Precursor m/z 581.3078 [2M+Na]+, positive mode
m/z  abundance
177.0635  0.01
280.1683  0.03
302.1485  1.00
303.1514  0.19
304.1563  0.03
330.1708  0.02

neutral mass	279.1583
formula	C14H21N3O3
fragments	302.1485 C14H21N3NaO3+
smiles	CC1CN(C(=O)c2ccn(C(C)C)n2)CCC1C(=O)O
name	rac-(3R,4R)-3-methyl-1-[1-(propan-2-yl)-1H-pyrazole-3-carbonyl]piperidine-4-carboxylic acid
instrument	Bruker timsTOF Pro 2
collision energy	stepped 20/40/60 eV
ccs	241.1
